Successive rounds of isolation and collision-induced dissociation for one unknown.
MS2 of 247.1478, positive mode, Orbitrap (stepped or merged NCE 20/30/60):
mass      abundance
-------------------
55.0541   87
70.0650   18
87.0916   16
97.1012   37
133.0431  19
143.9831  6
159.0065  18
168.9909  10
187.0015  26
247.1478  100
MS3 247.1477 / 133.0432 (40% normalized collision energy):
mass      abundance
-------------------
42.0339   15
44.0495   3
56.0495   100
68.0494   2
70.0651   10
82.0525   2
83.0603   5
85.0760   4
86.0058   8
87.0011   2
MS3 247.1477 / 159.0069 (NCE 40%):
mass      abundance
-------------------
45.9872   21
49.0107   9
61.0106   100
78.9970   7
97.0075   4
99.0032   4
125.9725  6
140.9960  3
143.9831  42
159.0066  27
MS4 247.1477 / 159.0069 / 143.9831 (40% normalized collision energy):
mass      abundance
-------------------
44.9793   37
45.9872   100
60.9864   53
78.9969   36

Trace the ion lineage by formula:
C11H23N2O2S+, minus C7H14O gives C4H9N2OS+
Q: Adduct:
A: [M+H]+
Q: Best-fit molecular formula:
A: C11H22N2O2S
Q: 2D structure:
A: O=S(=O)(CC1CCCCC1)N1CCC(N)C1
